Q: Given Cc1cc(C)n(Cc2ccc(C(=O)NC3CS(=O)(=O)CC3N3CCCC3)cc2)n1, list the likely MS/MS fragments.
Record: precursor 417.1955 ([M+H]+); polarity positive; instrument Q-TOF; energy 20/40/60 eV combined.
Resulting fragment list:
M/Z  I(rel)  Annotation
104.0500  0.03  C7H6N+
105.0338  0.07  C7H5O+
107.0609  0.13  C6H7N2+
143.0736  0.02  C10H9N+
185.1081  0.35  C12H13N2+
212.1186  0.05  C13H14N3+
213.1033  0.35  C13H13N2O+
250.0540  0.25  C12H12NO3S+
257.1650  0.02  C16H21N2O+
346.1237  0.34  C17H20N3O3S+
417.1969  1.00  C21H29N4O3S+
